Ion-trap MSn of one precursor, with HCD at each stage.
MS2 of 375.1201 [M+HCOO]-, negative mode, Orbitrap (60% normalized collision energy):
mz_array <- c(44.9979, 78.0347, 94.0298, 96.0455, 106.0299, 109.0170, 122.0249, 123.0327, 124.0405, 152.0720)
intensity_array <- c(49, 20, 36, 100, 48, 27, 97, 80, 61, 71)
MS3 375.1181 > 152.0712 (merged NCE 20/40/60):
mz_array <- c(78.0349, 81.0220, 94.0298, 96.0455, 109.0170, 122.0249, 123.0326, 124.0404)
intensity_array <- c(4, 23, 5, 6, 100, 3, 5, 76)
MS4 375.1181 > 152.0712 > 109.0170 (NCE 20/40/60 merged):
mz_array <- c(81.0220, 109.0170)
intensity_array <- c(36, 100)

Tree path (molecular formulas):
C18H19N2O7- -(C10H9NO5)-> C8H10NO2- -(C3H7)-> C5H3NO2-
Q: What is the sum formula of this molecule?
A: C17H18N2O5
Q: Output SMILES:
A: CCOc1cn(C)c(C(=O)NCc2ccc3c(c2)OCO3)cc1=O
